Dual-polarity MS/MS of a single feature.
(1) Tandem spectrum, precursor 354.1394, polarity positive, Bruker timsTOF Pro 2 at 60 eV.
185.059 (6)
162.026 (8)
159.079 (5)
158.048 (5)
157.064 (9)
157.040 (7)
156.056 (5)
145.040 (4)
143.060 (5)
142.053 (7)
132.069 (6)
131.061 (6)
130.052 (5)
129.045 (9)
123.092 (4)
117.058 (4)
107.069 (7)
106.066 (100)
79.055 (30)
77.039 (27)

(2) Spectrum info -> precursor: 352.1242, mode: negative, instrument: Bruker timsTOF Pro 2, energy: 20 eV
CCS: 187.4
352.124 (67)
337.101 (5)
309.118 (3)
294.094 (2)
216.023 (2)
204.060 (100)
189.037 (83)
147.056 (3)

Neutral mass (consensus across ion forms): 353.1321 from 354.1394 as [M+H]+, 353.1315 from 352.1242 as [M-H]-
Write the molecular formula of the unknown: C18H19N5OS. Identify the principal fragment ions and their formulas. from the [M-H]- precursor, 337.101 C17H15N5OS-; 204.060 C10H10N3S-; 147.056 C8H7N2O-. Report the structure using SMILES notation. CSc1cnn(-c2ccccc2)c1NC(=O)NCc1cccc(C)n1.
